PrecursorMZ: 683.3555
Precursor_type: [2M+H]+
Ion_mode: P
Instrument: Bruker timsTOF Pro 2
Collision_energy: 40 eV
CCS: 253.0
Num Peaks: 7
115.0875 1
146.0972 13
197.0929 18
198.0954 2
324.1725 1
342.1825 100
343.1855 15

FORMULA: C19H23N3O3
PRECURSOR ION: C38H47N6O6+
SMILES: O=C(NC1CCCNC1=O)C1CC(=O)N(c2ccc3c(c2)CCC3)C1
